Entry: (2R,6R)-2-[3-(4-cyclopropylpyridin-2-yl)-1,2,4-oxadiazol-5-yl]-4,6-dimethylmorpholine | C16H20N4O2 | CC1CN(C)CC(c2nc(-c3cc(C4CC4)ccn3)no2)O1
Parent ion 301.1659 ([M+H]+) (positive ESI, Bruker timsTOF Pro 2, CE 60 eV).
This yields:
strong (>30%): 161.072 145.077 117.046 [C7H5N2+]
medium (5-30%): 143.061 135.056 [C7H7N2O+] 133.040 [C7H5N2O+] 129.045 119.073 [C8H9N+] 118.065 [C8H8N+] 105.045 [C6H5N2+] 103.030 [C6H3N2+] 90.034 [C6H4N+]
CCS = 182.7
